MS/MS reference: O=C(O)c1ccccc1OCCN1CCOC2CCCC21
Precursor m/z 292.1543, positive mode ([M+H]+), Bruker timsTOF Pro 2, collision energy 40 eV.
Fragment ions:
70.066 10
82.066 3
86.061 3
88.076 5
96.081 4
98.061 4
110.097 7
113.084 3
121.029 9
124.113 3
126.093 5
152.108 3
154.124 100
190.087 7
292.154 3
